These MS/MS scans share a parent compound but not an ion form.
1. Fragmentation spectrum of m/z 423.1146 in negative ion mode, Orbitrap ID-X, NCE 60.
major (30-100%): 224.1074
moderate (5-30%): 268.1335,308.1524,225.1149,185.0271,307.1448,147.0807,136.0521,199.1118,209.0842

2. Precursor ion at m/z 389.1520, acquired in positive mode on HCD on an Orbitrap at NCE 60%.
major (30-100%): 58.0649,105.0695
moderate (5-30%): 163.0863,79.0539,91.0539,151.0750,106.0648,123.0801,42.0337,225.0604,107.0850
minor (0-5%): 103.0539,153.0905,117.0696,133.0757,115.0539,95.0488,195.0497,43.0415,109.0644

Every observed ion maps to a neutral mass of 388.1452 from 423.1146 as [M+Cl]-, 388.1447 from 389.1520 as [M+H]+.
- Which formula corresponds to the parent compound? C20H24N2O4S
- Annotate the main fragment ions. from the [M+Cl]- precursor, 185.0271 C8H9O3S-
- Structure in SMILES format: Cc1cc(S(=O)(=O)Nc2ccc(CC(=O)NC3CC3)cc2)cc(C)c1OC
